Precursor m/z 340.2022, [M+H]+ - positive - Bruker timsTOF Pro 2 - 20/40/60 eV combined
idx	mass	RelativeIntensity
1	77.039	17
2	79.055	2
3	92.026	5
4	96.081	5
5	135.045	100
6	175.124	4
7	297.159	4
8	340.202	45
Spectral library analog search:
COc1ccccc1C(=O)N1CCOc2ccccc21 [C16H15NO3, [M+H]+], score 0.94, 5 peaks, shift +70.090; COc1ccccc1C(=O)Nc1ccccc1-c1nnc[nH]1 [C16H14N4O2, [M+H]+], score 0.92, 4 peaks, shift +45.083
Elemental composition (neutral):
C20H25N3O2
What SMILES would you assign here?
COc1ccccc1C(=O)N(C)CC1CCN(C)C1c1cccnc1
